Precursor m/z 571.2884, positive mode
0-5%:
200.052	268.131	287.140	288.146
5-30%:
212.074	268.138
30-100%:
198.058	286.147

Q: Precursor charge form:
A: [2M+H]+
Q: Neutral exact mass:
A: 285.1399
Q: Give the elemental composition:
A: C14H23NO3S
Q: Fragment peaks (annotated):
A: 286.147 C14H24NO3S+, 268.138 C14H22NO2S+, 212.074 C10H14NO2S+, 198.058 C9H12NO2S+
Q: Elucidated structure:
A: c1cc(S(=O)(=O)CC)ccc1NCC(O)C(C)(C)C
Q: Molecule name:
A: 1-{[4-(ethanesulfonyl)phenyl]amino}-3,3-dimethylbutan-2-ol
Q: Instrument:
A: Bruker timsTOF Pro 2
Q: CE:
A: 40 eV
Q: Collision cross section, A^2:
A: 242.7
